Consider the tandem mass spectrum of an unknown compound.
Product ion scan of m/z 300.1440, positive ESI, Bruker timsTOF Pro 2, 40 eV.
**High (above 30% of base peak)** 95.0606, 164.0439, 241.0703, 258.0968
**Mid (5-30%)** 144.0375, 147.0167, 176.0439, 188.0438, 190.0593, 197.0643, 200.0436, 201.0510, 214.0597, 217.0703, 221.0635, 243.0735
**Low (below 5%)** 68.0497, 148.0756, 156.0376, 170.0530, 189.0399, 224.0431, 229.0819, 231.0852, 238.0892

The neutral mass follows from [M+H]+ as 300.1440 - 1.0073 = 299.1367 Da.
Considering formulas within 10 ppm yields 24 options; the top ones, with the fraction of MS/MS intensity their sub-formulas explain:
C8H22FN7S2 +1.7 ppm, 75%
C13H16F3N5 +3.2 ppm, 94%
C10H23ClFN5S +6.9 ppm, 71%
C10H17N7O4 +8.4 ppm, 79%
C8H19F2N7OS +9.2 ppm, 69%
m/z 238.0892 unexplained by C10H17N7O4; explained by C13H16F3N5 as C10H10F2N5+.
Assigned: C13H16F3N5; ppm error +3.2; rings + double bonds 7.
Sub-formulas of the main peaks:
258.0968 C10H11F3N5+, loss of propene (C3H6)
241.0703 C10H8F3N4+, loss of C3H9N
164.0439 C5H5F3N3+, loss of C8H12N2
144.0375 C5H4F2N3+, loss of C8H13FN2
95.0606 C5H7N2+, loss of C8H10F3N3
Here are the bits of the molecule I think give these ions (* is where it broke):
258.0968 *n1nc(C)c(Nc2nccc(C(F)(F)F)n2)c1C
164.0439 *Nc1nccc(C(F)(F)F)n1
95.0606 *c1c(C)nn(*)c1C
The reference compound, Cc1nn(C(C)C)c(C)c1Nc1nccc(C(F)(F)F)n1, has the formula C13H16F3N5.
